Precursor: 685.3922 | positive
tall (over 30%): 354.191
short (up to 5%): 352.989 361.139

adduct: [2M+Na]+
formula: C17H25N5O2
instrument: Bruker timsTOF Pro 2
collision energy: 20 eV
ccs: 259.1
